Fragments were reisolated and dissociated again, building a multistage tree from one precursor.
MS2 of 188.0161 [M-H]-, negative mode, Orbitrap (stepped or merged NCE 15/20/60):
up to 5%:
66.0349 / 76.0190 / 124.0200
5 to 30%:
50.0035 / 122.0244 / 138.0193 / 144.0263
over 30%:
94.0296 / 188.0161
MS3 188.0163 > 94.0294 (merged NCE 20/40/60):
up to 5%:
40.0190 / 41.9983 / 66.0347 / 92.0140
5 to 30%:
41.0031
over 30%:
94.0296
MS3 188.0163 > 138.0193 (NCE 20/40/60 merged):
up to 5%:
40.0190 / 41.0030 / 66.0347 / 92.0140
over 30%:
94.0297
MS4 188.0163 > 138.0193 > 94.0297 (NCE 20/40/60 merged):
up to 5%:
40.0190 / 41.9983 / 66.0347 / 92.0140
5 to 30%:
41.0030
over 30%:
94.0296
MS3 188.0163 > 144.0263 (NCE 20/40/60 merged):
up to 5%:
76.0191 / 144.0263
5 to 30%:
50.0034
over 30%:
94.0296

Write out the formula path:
C7H4F2NO3- -(C2F2O2)-> C5H4NO-
C7H4F2NO3- -(CF2)-> C6H4NO3- -(CO2)-> C5H4NO-
C7H4F2NO3- -(CO2)-> C6H4F2NO-
- Which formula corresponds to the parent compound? C7H5F2NO3
- Canonical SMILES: O=C(O)c1cccc(OC(F)F)n1
- Any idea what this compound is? 6-(Difluoromethoxy)picolinic acid
